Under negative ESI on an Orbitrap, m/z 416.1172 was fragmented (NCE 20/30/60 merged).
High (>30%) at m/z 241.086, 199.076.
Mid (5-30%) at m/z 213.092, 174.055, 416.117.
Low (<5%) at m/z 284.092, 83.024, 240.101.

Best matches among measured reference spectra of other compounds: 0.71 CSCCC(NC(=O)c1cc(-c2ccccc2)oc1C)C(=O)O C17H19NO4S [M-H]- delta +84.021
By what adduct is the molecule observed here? [M-H]-
Formula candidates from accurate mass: C24H20ClN3O2 (+0.2 ppm), C21H23NO6S (-0.3 ppm), C21H24Cl2F3N (+1.6 ppm), C14H29ClN3O5PS (-2.2 ppm); 91 CHNOPSFCl formulas within 5 ppm
Q: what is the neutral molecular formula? C21H23NO6S
Q: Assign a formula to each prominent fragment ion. 241.086 C15H13O3-, 213.092 C14H13O2-, 199.076 C13H11O2-
Anyone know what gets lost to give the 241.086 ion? C6H9NO3S
Structure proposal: Cc1coc2c1c(C)cc1oc(=O)c(CC(=O)NC3(C)CCS(=O)(=O)C3)c(C)c12
Q: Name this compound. N-(3-methyl-1,1-dioxidotetrahydro-3-thienyl)-2-(3,4,9-trimethyl-7-oxo-7H-furo[2,3-f]chromen-8-yl)acetamide
